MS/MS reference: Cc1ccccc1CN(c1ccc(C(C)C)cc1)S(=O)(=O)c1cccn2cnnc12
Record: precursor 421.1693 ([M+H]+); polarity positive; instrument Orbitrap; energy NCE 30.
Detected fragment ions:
- abundant [> 30 %]: 105.069 [C8H9+]
- less abundant [5–30 %]: 224.143 [C16H18N+]	239.167 [C17H21N+]	421.170
- low abundance [≤ 5 %]: 135.104 [C9H13N+]	317.107 [C15H17N4O2S+]
